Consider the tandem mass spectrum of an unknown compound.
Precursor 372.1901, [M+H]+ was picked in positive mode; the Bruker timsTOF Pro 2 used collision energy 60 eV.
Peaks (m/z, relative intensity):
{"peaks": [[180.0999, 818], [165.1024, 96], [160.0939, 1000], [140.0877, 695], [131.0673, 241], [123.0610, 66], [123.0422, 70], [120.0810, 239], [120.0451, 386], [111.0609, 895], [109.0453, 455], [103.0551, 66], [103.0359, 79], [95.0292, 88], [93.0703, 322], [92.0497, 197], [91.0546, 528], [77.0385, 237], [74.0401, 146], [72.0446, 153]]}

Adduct [M+H]+ -> M = 372.1901 - 1.0073 = 371.1828 Da
Formula: C18H24F3N3O2, +2.1 ppm, RDBE 7 (one of 62 candidates at 10 ppm).
Peak-by-peak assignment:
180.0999 C8H13F3N+, loss of C10H12N2O2
160.0939 C8H12F2N+, loss of C10H13FN2O2
131.0673 C7H9F2+, loss of C11H16FN3O2
120.0810 C8H10N+, loss of C10H15F3N2O2
111.0609 C7H8F+, loss of C11H17F2N3O2
93.0703 C7H9+, loss of C11H16F3N3O2
91.0546 C7H7+, loss of C11H18F3N3O2
Rough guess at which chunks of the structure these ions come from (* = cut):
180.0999 *CN1CCC(C(F)(F)F)C1(C)C
These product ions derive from CN(C)C(=O)c1cccc(NC(=O)CN2CCC(C(F)(F)F)C2(C)C)c1, molecular formula C18H24F3N3O2.
